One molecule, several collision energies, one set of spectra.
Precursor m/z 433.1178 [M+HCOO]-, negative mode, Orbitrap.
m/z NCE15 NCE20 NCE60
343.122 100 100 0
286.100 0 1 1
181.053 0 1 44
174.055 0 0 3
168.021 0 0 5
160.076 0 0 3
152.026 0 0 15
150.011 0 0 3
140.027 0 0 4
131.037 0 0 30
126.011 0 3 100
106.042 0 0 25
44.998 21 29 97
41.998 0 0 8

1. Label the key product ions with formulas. 343.122 C19H20ClN2O2-, 181.053 C9H10ClN2-, 44.998 CHO2-
2. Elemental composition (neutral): C20H21ClN2O4
3. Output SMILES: C1(=O)OC(CNC(=O)Cc2ccc(OCC)cc2)CN1c1ccc(Cl)cc1
